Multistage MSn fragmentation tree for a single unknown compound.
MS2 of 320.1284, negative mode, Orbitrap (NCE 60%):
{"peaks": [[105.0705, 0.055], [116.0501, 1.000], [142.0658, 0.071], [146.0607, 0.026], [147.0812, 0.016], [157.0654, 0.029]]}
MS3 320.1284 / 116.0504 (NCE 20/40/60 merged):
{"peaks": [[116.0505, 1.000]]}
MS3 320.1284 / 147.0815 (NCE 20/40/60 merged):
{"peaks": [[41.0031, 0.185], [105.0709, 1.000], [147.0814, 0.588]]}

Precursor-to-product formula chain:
C20H18NO3-, minus C12H12O3 gives C8H6N-
C20H18NO3-, minus C10H7NO2 gives C10H11O-
Q: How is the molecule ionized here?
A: [M-H]-
Q: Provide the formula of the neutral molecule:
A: C20H19NO3
Q: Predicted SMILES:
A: Cc1ccc(C(=O)CC(C(=O)O)c2c[nH]c3ccccc23)c(C)c1
Q: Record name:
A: Auxinole
